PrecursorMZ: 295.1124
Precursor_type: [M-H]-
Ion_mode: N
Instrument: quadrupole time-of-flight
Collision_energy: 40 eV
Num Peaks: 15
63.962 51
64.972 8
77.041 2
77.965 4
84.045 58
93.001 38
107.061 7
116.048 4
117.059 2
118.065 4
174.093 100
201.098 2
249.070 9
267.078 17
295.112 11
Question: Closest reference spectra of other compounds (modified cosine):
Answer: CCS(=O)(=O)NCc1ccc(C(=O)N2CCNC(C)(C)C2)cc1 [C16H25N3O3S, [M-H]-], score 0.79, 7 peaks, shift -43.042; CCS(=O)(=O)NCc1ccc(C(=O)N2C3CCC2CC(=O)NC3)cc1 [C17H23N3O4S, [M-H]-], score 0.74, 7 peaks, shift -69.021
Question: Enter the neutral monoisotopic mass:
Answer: 296.1195
Question: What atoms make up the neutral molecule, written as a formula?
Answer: C14H20N2O3S
Question: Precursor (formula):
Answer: C14H19N2O3S-
Question: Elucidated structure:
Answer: CCS(=O)(=O)NCc1ccc(CN2CCCC2=O)cc1
